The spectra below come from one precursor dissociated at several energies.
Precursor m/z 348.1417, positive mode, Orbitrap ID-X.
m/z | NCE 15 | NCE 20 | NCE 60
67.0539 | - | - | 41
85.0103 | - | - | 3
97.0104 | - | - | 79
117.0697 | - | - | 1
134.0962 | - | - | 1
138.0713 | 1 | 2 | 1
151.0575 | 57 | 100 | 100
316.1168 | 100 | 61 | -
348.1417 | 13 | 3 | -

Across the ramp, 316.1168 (C18H19FNOS+) is the base peak at the low end and 151.0575 (C9H11S+) at the high end.
By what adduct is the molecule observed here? [M+H]+. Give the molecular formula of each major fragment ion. 316.1168 C18H19FNOS+, 151.0575 C9H11S+, 97.0104 C5H5S+, 67.0539 C5H7+. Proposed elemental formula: C19H22FNO2S. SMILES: c1cc(F)cc(C(CNC(=O)C2(c3cccs3)CCCC2)OC)c1.
